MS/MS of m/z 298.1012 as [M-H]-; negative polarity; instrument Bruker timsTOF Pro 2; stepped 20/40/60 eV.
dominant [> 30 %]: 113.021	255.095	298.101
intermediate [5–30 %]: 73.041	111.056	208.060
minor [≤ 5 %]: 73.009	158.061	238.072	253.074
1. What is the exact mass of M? 299.1081
2. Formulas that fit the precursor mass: C13H15F2N3O3 (+1.1 ppm), C11H17F4N3S (+1.8 ppm), C13H15F6N (-8.0 ppm); 31 CHNOPSFCl formulas within 10 ppm
3. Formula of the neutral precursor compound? C13H15F2N3O3
4. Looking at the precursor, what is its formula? C13H14F2N3O3-
5. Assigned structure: NC(=O)NC(=O)CNC1CCOC1c1ccc(F)c(F)c1
